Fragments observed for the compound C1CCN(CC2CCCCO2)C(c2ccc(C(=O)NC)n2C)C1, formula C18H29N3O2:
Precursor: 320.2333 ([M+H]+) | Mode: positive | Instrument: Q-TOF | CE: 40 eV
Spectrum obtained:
low, up to 5%:
108.0811 [C7H10N+],203.1184 [C12H15N2O+]
mid, 5 to 30%:
81.0699 [C6H9+],82.0651 [C5H8N+],94.0659 [C6H8N+],107.0738 [C7H9N+],120.0812 [C8H10N+],122.0607 [C7H8NO+],138.0557,146.0973 [C10H12N+],151.0871 [C8H11N2O+],174.0920 [C11H12NO+],176.1079 [C11H14NO+],191.1179 [C11H15N2O+],205.1338 [C12H17N2O+]
high, over 30%:
148.1128 [C10H14N+]
CCS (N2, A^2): 176.5
